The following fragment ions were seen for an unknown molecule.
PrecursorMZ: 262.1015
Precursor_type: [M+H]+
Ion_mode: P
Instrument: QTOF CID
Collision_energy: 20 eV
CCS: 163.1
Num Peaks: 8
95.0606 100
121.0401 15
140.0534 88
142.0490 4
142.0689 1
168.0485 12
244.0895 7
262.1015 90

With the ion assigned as [M+H]+, the free molecule has mass 262.1015 - 1.0073 = 261.0942.
Mass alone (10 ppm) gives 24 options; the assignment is C13H15N3OS, error +2.5 ppm, RDBE 8.
Peak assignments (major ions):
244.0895 C13H14N3S+, loss of water (H2O)
168.0485 C8H10NOS+, loss of C5H6N2
140.0534 C7H10NS+, loss of C6H6N2O
121.0401 C6H5N2O+, loss of C7H11NS
95.0606 C5H7N2+, loss of C8H9NOS
Annotated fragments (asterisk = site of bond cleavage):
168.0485 *C(=O)Cc1csc(C(C)C)n1
140.0534 *Cc1csc(C(C)C)n1
121.0401 *C(=O)Nc1cccnc1
95.0606 *Nc1cccnc1
The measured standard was 2-[2-(propan-2-yl)-1,3-thiazol-4-yl]-N-(pyridin-3-yl)acetamide (C13H15N3OS), SMILES CC(C)c1nc(CC(=O)Nc2cccnc2)cs1.
